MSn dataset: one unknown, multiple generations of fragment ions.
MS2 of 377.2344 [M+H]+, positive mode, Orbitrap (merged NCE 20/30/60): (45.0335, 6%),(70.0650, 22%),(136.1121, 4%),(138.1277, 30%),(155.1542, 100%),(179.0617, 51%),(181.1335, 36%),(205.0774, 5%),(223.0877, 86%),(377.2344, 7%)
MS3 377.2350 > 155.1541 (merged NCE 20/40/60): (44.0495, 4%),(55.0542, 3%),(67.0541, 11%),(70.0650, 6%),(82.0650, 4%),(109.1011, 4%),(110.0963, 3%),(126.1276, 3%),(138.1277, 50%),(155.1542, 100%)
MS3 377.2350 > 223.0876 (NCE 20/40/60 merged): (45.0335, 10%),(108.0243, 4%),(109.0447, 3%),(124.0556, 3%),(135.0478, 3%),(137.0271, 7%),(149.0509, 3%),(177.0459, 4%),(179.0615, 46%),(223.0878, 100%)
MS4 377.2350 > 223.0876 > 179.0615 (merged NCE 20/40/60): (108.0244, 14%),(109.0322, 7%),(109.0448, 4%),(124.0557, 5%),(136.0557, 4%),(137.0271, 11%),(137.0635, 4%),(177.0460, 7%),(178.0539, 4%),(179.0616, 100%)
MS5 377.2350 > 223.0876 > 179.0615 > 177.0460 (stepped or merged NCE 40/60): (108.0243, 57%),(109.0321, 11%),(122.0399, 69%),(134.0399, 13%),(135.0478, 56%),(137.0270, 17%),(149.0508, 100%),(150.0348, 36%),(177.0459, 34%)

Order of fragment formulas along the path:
C20H30FN4O2+ -(C11H11FN2O2)-> C9H19N2+
C20H30FN4O2+ -(C9H18N2)-> C11H12FN2O2+ -(C2H4O)-> C9H8FN2O+ -(H2)-> C9H6FN2O+
Candidate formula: C20H29FN4O2
Propose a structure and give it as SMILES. O=C(Nc1cc(F)cc(N2CCOCC2)c1)N1CCC(C2CCCN2)CC1
